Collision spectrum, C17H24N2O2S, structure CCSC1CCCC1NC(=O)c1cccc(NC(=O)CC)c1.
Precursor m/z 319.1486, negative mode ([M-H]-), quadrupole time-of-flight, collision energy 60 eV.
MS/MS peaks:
72.046 / 45 (C3H6NO-)
92.050 / 137 (C6H6N-)
92.053 / 32
117.046 / 657 (C7H5N2-)
135.058 / 159
147.068 / 1000 (C9H9NO-)
148.083 / 44
173.070 / 133 (C10H9N2O-)
173.078 / 110
201.100 / 28
201.105 / 77
CCS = 183.5
